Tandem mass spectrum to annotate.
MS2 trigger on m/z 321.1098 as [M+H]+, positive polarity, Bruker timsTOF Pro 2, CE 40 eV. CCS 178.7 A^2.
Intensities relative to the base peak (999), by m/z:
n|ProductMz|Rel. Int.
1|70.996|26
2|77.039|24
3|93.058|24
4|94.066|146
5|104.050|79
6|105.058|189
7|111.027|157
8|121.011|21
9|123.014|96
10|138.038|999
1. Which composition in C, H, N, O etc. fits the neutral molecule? C16H20N2OS2
2. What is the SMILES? OCC1CN(Cc2cnc(C3CC3)s2)CC1c1ccsc1
3. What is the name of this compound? [(3S,4R)-1-[(2-cyclopropyl-1,3-thiazol-5-yl)methyl]-4-(thiophen-3-yl)pyrrolidin-3-yl]methanol
